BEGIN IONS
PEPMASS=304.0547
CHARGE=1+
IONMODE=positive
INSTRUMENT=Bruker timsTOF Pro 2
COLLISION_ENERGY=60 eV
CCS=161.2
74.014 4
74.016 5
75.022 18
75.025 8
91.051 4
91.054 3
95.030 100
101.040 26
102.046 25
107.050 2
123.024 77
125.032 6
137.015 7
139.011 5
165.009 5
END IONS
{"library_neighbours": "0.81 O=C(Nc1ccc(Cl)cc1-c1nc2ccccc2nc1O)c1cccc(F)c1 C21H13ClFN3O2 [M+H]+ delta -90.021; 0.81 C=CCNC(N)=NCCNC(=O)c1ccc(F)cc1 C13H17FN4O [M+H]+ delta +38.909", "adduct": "[M+H-CH3OH]+", "formula": "C17H15ClFNO3", "smiles": "Fc1ccccc1C(=O)NC(CC(=O)OC)c1ccccc1Cl"}
